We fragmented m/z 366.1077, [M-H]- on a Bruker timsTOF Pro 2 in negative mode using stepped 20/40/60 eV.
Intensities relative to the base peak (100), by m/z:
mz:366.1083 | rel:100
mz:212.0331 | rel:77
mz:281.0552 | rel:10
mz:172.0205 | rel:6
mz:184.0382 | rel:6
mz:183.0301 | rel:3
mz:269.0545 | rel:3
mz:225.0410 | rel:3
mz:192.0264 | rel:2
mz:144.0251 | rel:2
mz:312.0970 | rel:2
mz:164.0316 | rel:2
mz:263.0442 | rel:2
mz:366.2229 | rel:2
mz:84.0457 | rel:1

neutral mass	367.1144
precursor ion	C17H15F3N3O3-
fragments	281.0552 C13H8F3N2O2-; 212.0331 C10H5F3NO-; 184.0382 C9H5F3N-; 183.0301 C9H4F3N-; 172.0205 C10H3FNO-
formula	C17H16F3N3O3
groups	amide, lactam, benzene ring, pyridine, trifluoromethyl
smiles	O=C1CCN(C(=O)c2cc3ccc(C(F)(F)F)cc3[nH]c2=O)CCN1C
